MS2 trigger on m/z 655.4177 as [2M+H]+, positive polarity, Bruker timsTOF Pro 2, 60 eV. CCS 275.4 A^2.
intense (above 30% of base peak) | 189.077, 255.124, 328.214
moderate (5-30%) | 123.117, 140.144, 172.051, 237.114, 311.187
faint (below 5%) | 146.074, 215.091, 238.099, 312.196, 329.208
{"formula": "C18H25N5O", "name": "1-phenyl-N-(2,2,6,6-tetramethylpiperidin-4-yl)-1H-1,2,4-triazole-3-carboxamide", "smiles": "CC1(C)CC(NC(=O)c2ncn(-c3ccccc3)n2)CC(C)(C)N1"}
